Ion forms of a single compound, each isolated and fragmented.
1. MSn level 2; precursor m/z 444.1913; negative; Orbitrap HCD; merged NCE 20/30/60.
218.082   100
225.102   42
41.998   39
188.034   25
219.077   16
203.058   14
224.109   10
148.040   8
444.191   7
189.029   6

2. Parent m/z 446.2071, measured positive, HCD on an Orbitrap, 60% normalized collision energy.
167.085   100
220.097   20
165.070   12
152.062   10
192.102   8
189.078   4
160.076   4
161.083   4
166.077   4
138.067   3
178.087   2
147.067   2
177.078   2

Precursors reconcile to 445.1986 from 444.1913 as [M-H]-, 445.1998 from 446.2071 as [M+H]+.
Formula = C26H27N3O4
Fragments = from the [M-H]- precursor, 225.102 C14H13N2O-; 219.077 C11H11N2O3-; 218.082 C12H12NO3-; 203.058 C11H9NO3-; 41.998 CNO-
Smiles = COc1ccc(N2CC(NC(=O)NC(c3ccccc3)c3ccccc3)CC2=O)cc1OC
